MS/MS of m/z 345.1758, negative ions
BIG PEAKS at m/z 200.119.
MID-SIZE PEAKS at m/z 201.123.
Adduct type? [M-H]-. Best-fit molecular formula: C18H26N4OS. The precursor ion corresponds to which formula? C18H25N4OS-. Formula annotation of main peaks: 200.119 C12H14N3-. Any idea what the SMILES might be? CCC(CSC)NC(=O)N1CCC(c2nc3ccccc3[nH]2)CC1. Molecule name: 4-(1H-1,3-benzodiazol-2-yl)-N-[1-(methylsulfanyl)butan-2-yl]piperidine-1-carboxamide. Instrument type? Bruker timsTOF Pro 2. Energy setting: 20 eV. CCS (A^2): 192.4.
